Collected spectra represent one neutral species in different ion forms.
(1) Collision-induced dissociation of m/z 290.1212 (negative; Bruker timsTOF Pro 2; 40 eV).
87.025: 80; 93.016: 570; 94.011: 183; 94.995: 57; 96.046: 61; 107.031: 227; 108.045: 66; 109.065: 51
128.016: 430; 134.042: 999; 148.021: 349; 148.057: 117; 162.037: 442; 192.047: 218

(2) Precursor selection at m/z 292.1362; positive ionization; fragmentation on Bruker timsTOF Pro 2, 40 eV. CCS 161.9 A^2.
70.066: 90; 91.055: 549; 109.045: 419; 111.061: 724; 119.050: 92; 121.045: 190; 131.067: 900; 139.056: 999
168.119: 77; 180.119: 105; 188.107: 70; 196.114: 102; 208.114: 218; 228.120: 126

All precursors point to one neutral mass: 291.1285 from 290.1212 as [M-H]-; 291.1289 from 292.1362 as [M+H]+.
Assigned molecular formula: C13H19F2NO4. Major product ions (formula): from the [M-H]- precursor, 162.037 C6H6F2NO2-; 148.021 C5H4F2NO2-; 134.042 C8H5FN-; 128.016 C5H3FNO2-; 93.016 C3H3F2O-. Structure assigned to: 2,2-difluoro-2-(1-hydroxycyclohexyl)-N-(3-methyl-2-oxooxolan-3-yl)acetamide. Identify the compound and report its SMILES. CC1(NC(=O)C(F)(F)C2(O)CCCCC2)CCOC1=O.
